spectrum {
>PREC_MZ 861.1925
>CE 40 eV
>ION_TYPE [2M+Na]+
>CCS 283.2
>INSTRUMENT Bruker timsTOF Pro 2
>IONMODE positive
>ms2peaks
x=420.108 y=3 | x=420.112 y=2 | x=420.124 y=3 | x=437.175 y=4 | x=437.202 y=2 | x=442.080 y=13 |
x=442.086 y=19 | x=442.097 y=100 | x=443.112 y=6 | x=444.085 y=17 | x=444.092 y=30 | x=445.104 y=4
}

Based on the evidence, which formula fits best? C23H18ClN3O3
